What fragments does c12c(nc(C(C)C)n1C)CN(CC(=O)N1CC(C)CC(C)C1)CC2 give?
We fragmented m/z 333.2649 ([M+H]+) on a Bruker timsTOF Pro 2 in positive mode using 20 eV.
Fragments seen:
> 30 %: [151.1236,183.1498,333.2649]
5–30 %: [163.1236]
≤ 5 %: [112.1123,126.1286,192.1498]
Collision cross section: 189.8
